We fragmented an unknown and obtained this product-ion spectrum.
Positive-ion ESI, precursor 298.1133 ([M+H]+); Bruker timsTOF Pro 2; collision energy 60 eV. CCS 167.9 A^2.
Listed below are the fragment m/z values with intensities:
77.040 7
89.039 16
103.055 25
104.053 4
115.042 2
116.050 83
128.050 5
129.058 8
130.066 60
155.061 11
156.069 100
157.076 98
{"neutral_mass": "297.1048", "precursor_ion": "C15H16N5S+", "fragments": "157.076 C10H9N2+; 156.069 C10H8N2+; 155.061 C10H7N2+; 89.039 C7H5+; 77.040 C6H5+", "diagnostic_ions": "77.040 = phenyl", "formula": "C15H15N5S", "rdbe": "11", "groups": "aniline nitrogen; benzene ring; imidazole", "smiles": "c1ccc(-c2ncc[nH]2)c(CNc2nc(C3CC3)ns2)c1"}
